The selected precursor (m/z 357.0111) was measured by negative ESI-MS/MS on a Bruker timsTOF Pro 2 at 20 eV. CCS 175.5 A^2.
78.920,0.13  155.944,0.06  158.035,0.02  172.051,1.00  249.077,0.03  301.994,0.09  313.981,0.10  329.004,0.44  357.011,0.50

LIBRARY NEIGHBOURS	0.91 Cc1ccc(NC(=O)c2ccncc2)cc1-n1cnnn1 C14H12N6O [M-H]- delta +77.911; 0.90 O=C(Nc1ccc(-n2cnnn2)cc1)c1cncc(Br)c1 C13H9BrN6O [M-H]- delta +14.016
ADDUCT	[M-H]-
FORMULA	C14H11BrN6O
PRECURSOR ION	C14H10BrN6O-
FRAGMENTS	155.944 C5H3BrN-; 78.920 Br-
SMILES	Cc1ccc(NC(=O)c2cncc(Br)c2)cc1-n1cnnn1
